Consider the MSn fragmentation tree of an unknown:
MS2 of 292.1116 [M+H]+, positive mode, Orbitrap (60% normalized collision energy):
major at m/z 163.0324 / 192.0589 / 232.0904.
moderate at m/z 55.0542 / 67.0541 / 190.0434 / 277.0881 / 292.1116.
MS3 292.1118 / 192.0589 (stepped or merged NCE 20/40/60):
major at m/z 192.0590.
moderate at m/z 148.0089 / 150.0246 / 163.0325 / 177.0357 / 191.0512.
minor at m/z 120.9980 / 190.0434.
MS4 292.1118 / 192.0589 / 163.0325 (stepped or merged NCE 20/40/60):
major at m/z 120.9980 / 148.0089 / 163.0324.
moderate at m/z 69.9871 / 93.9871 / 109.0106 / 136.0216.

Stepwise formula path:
C14H18N3O2S+, minus C5H8O2 gives C9H10N3S+, minus CH3N gives C8H7N2S+
1. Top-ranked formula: C14H17N3O2S
2. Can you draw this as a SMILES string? CCc1cc2c(N3CC(C)C(C(=O)O)C3)ncnc2s1
